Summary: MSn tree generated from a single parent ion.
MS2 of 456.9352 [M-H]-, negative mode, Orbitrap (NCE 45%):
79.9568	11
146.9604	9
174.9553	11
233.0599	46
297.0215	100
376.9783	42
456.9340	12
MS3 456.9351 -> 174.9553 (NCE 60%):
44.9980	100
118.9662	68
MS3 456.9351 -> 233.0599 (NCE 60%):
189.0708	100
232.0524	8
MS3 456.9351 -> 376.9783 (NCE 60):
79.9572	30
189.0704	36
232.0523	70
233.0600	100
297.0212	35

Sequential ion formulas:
C16H9O10S3- -(O3S)-> C16H9O7S2-
formula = C16H10O10S3
name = 8-Hydroxypyrene-1,3,6-trisulfonic acid
smiles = c1(O)cc(S(=O)(=O)O)c2ccc3c(S(=O)(=O)O)cc(S(=O)(=O)O)c4ccc1c2c43
